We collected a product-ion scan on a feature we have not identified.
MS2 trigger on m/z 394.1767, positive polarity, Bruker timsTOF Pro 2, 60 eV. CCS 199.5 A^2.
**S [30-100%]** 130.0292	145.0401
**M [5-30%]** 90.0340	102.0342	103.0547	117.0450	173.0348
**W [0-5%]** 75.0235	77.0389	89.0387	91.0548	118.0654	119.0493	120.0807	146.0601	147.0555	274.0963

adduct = [M+H]+
formula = C22H23N3O4
smiles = CC(C)Cn1nc(C(=O)Nc2cccc(C(C)C(=O)O)c2)c2ccccc2c1=O
name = 2-{3-[3-(2-methylpropyl)-4-oxo-3,4-dihydrophthalazine-1-amido]phenyl}propanoic acid
